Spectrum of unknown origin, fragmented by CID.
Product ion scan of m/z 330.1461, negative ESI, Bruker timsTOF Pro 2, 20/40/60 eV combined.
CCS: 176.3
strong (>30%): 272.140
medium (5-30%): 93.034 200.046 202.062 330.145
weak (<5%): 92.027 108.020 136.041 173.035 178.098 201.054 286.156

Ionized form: [M-H]-. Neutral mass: 331.1532. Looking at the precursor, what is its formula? C17H20N3O4-. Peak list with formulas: 286.156 C16H20N3O2-; 272.140 C15H18N3O2-; 202.062 C10H8N3O2-; 200.046 C10H6N3O2-; 108.020 C4H2N3O-; 93.034 C6H5O-. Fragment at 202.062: C10H8N3O2-. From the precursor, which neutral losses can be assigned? CO2 (carbon dioxide) to 286.156. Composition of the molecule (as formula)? C17H21N3O4. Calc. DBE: 9. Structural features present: carboxylic acid, amide, benzene ring, pyrazole. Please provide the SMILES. CC(C)CCn1ccc(NC(=O)c2cccc(OCC(=O)O)c2)n1.
